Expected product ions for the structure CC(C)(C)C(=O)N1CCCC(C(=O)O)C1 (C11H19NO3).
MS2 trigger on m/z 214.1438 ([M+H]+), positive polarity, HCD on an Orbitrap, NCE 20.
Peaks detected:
57.070 ... 100; 84.081 ... 11; 112.076 ... 47; 130.086 ... 9
168.138 ... 2; 196.133 ... 9; 214.144 ... 31
